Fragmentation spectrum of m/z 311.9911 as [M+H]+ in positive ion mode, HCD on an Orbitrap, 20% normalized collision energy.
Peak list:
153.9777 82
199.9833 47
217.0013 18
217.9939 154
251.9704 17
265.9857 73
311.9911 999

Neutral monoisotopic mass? 310.9841
Composition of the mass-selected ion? C13H11ClNO2S2+
Losses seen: CH2O2 (formic acid (or H2O + CO)) to 265.9857
So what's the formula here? C13H10ClNO2S2
RDB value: 9
Functional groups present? carboxylic acid; thioether; benzene ring; pyridine; aryl chloride
What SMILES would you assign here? O=C(O)CSc1cccnc1Sc1ccc(Cl)cc1
